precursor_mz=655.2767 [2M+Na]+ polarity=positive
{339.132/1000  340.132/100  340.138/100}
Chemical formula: C17H20N2O4. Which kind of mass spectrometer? Bruker timsTOF Pro 2. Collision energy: 20/40/60 eV combined. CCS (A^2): 245.5.
